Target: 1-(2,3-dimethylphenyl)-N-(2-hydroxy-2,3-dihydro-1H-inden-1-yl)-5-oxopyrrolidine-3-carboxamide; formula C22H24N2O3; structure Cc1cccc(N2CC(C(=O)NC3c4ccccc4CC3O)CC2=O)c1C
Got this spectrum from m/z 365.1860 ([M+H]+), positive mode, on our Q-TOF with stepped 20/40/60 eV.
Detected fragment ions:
+++ [over 30%]: 133.0658 134.0974 233.1292 365.1870
++ [5 to 30%]: 79.0552 103.0554 105.0708 115.0551 232.0977
+ [up to 5%]: 77.0395 91.0552 132.0816 188.1079
